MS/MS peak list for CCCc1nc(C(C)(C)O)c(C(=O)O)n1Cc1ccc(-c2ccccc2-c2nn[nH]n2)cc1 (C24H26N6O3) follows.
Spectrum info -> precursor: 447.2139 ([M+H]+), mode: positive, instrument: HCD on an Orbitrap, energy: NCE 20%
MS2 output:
• 179.0856	58
• 195.1128	129
• 207.0917	999
• 235.0979	204
• 429.2036	125
